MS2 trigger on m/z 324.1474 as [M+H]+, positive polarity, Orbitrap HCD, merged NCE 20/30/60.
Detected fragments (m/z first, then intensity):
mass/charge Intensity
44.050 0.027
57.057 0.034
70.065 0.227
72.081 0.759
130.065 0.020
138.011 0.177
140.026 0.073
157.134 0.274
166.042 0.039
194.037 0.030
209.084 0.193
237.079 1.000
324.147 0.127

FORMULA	C16H22ClN3O2
PRECURSOR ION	C16H23ClN3O2+
FRAGMENTS	237.079 C12H14ClN2O+; 157.134 C8H17N2O+; 72.081 C4H10N+
GROUPS	amide, lactam, tertiary amine, benzene ring, aryl chloride
SMILES	CC(C)NC(=O)CN(C)C1CCN(c2ccccc2Cl)C1=O
NAME	2-{[1-(2-chlorophenyl)-2-oxopyrrolidin-3-yl](methyl)amino}-N-(propan-2-yl)acetamide
